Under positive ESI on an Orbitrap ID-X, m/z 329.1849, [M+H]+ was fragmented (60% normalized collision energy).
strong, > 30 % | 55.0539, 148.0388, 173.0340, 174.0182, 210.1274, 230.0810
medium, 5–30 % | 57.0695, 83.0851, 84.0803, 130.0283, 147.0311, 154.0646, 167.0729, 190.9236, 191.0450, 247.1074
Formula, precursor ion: C19H25N2O3+
Which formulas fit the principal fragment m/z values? 230.0810 C13H12NO3+, 148.0388 C8H6NO2+, 55.0539 C4H7+
Formula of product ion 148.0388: C8H6NO2+
Formula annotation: C19H24N2O3
Detected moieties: amide; imide; benzene ring
Which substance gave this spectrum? N-Cyclohexyl-2-isobutyl-1,3-dioxo-5-isoindolinecarboxamide
Annotated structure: CC(C)CN1C(=O)c2ccc(C(=O)NC3CCCCC3)cc2C1=O
